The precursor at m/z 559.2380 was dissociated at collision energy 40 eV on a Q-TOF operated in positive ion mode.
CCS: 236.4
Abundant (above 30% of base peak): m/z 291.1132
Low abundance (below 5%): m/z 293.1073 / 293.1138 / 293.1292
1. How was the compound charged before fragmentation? [2M+Na]+
2. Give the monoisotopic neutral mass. 268.1245
3. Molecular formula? C13H20N2O2S
